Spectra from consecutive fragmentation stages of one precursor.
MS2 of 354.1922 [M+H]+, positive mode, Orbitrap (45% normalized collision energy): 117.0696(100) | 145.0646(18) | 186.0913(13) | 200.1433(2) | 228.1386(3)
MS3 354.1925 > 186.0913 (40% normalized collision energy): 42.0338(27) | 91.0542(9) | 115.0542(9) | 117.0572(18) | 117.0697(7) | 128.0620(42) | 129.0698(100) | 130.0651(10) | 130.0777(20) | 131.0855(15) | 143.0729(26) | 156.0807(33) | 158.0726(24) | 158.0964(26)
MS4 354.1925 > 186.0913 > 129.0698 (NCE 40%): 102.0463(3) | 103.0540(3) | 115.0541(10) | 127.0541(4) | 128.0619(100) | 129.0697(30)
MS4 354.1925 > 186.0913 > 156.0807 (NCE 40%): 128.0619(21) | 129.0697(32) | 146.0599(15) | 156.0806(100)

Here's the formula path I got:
C19H24N5O2+ -(C7H12N4O)-> C12H12NO+ -(C2H3NO)-> C10H9+
C19H24N5O2+ -(C7H12N4O)-> C12H12NO+ -(CH2O)-> C11H10N+
Composition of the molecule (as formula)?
C19H23N5O2
Any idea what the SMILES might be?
c1(N)c(C(N)=O)ncn1C1CCN(C(=O)C2(c3ccccc3)CC2)CC1
